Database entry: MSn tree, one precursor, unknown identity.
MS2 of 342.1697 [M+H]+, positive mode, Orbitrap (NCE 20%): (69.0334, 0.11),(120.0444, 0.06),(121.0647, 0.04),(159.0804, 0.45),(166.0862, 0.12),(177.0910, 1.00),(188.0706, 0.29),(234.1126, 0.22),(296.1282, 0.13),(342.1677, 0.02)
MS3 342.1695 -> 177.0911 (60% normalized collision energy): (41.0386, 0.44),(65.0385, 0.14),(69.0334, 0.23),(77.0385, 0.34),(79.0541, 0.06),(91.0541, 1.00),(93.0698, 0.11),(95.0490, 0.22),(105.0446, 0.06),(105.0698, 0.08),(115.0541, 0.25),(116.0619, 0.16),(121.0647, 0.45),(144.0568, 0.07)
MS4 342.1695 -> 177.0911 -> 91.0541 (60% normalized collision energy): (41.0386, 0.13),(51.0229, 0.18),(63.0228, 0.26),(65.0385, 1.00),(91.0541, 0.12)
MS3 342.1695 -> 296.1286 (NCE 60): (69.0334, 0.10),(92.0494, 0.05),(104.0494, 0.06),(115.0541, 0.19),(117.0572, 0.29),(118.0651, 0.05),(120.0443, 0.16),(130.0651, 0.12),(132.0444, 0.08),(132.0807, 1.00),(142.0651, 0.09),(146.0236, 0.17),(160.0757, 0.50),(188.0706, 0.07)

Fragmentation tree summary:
C20H24NO4+ -(C9H11NO2)-> C11H13O2+ -(C4H6O2)-> C7H7+
C20H24NO4+ -(C2H6O)-> C18H18NO3+
Elemental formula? C20H23NO4
Compound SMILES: c1(NC(=O)CCCOc2ccccc2C)ccccc1C(=O)OCC
